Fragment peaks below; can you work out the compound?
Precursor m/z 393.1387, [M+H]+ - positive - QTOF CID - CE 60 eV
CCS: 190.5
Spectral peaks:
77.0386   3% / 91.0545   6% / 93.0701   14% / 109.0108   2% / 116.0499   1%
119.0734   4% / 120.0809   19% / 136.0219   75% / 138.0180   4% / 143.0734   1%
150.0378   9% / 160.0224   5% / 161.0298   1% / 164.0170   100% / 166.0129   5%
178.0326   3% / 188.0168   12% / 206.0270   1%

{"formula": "C21H20N4O2S", "smiles": "O=C(CC1Sc2ccccc2NC1=O)NCc1ccc(Cn2ccnc2)cc1", "name": "N-({4-[(1H-imidazol-1-yl)methyl]phenyl}methyl)-2-(3-oxo-3,4-dihydro-2H-1,4-benzothiazin-2-yl)acetamide"}
